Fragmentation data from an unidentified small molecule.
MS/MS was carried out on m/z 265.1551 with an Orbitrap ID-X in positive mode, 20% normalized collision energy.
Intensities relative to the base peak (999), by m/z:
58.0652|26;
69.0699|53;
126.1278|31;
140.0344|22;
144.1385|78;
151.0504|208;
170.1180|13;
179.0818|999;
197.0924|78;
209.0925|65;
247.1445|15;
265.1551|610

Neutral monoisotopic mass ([M+H]+): 265.1551 - 1.0073 = 264.1478 Da
There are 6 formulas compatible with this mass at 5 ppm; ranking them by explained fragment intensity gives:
C14H20N2O3 +1.6 ppm, 100%
C12H22F2N2S +2.5 ppm, 17%
C11H21FN2O4 -2.7 ppm, 13%
C9H21ClN6O +4.9 ppm, 12%
Alternative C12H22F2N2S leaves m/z 179.0818 unexplained; C14H20N2O3 annotates it as C9H11N2O2+.
Taking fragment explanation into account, C14H20N2O3 ranks highest (+1.6 ppm; RDBE 6).
Assigned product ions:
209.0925 C10H13N2O3+, loss of C4H8
197.0924 C9H13N2O3+, loss of C5H8
179.0818 C9H11N2O2+, loss of C5H10O
151.0504 C7H7N2O2+, loss of C7H14O
144.1385 C8H18NO+, loss of C6H3NO2
Rough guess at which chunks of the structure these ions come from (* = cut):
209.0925 *CN(CCCO*)C(=O)c1ncccc1O
197.0924 *OCCCN(*)C(=O)c1ncccc1O
144.1385 *N1CCCOC(C(C)C)C1
It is 2-[2-(propan-2-yl)-1,4-oxazepane-4-carbonyl]pyridin-3-ol, C14H20N2O3; SMILES string CC(C)C1CN(C(=O)c2ncccc2O)CCCO1.
Note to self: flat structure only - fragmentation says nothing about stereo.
